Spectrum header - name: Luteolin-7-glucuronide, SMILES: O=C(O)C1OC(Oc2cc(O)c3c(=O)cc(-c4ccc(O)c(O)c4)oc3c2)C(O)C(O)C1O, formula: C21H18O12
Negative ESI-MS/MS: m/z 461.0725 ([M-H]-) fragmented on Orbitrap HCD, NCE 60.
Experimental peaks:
MZ=59.0138 ab=8
MZ=71.0139 ab=6
MZ=133.0297 ab=15
MZ=149.0246 ab=6
MZ=151.0039 ab=14
MZ=175.0401 ab=8
MZ=199.0399 ab=7
MZ=285.0393 ab=100
